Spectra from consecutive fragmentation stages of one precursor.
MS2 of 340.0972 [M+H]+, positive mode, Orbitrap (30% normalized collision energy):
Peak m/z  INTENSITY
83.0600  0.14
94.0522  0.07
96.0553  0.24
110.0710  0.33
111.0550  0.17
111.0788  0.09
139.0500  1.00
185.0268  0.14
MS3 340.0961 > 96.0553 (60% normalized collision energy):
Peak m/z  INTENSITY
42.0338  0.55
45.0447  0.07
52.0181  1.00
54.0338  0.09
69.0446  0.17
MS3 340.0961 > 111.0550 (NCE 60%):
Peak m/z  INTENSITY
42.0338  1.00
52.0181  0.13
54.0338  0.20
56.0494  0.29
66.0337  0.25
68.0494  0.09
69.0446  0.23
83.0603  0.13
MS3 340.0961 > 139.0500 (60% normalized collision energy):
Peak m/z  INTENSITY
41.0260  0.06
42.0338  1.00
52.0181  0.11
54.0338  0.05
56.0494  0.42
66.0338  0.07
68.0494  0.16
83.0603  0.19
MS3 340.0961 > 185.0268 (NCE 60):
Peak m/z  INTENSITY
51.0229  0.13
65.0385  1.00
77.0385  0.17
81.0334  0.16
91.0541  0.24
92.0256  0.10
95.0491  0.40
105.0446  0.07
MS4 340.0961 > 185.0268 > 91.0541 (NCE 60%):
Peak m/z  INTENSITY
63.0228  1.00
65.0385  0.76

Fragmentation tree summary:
C14H18N3O5S+ -(C10H12O5S)-> C4H6N3+
C14H18N3O5S+ -(C9H11NO4S)-> C5H7N2O+
C14H18N3O5S+ -(C8H11NO3S)-> C6H7N2O2+
C14H18N3O5S+ -(C6H9N3O2)-> C8H9O3S+ -(CH2O3S)-> C7H7+
FORMULA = C14H17N3O5S
SMILES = CCOc1ccc(S(=O)(=O)NC(C(=O)O)c2cnn(C)c2)cc1
